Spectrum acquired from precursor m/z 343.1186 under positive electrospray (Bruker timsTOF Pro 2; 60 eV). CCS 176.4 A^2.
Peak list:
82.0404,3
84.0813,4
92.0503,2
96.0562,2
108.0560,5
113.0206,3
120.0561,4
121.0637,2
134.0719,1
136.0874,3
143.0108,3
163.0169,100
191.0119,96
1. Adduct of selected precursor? [M+H]+
2. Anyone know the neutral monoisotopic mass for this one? 342.1104
3. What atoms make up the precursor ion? C15H15F4N4O+
4. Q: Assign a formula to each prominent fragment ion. 191.0119 C8H3F4O+; 163.0169 C7H3F4+; 143.0108 C7H2F3+; 136.0874 C7H10N3+; 120.0561 C6H6N3+; 108.0560 C5H6N3+; 84.0813 C5H10N+
5. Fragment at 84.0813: C5H10N+
6. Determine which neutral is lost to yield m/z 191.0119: C7H12N4
7. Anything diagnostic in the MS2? 84.0813 = tetrahydropyridinium (piperidine type)
8. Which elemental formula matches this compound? C15H14F4N4O
9. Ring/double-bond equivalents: 9
10. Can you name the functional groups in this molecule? amide; benzene ring; piperidine; trifluoromethyl; aryl fluoride
11. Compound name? 1-[2-fluoro-5-(trifluoromethyl)benzoyl]-2-(1H-1,2,4-triazol-3-yl)piperidine
12. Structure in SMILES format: C1(c2nc[nH]n2)CCCCN1C(=O)c1cc(C(F)(F)F)ccc1F
